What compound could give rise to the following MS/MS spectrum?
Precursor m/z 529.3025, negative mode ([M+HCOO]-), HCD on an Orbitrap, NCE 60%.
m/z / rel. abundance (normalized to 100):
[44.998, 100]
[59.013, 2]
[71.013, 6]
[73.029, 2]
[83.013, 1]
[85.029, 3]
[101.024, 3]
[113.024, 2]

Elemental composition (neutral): C26H44O8
2D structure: CC1(C(O)CO)C=C2CCC3C(C)(C)C(OC4OC(CO)C(O)C(O)C4O)CCC3(C)C2CC1
Compound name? Darutoside
